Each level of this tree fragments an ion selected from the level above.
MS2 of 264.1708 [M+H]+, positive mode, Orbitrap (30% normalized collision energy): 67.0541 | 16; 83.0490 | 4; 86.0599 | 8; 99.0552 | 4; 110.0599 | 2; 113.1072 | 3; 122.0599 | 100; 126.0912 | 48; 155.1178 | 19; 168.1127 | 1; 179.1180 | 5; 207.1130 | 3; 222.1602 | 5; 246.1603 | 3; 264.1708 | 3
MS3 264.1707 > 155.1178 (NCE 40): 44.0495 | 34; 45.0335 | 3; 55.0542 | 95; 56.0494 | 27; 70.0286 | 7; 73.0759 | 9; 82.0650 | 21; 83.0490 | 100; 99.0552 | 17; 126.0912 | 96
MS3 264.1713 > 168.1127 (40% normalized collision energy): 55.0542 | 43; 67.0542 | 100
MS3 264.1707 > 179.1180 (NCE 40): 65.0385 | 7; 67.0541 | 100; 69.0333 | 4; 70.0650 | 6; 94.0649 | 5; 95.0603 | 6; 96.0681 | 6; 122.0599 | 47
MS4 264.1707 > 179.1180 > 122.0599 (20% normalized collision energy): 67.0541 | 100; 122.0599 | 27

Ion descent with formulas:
C14H22N3O2+ -(C6H7NO)-> C8H15N2O+
C14H22N3O2+ -(C6H8O)-> C8H14N3O+
C14H22N3O2+ -(C4H7NO)-> C10H15N2O+ -(C3H7N)-> C7H8NO+
formula	C14H21N3O2
smiles	CC1(C)CC(=O)NCCN1Cc1ncc(C2CC2)o1
